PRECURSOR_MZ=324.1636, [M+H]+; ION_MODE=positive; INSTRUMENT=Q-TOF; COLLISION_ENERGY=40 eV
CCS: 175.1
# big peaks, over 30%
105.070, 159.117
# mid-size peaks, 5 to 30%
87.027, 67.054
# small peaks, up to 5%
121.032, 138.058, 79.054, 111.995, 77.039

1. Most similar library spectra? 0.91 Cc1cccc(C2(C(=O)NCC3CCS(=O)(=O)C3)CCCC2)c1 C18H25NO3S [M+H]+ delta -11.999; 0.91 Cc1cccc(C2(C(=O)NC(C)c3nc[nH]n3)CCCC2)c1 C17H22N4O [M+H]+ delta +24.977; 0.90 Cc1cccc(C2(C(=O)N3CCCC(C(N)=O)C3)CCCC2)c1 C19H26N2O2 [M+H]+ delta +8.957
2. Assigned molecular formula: C17H25NO3S
3. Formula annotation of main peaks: 159.117 C12H15+; 121.032 C4H9O2S+; 105.070 C8H9+; 67.054 C5H7+
4. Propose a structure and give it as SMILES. O=S(C)(=O)CCCNC(=O)C1(c2cccc(C)c2)CCCC1
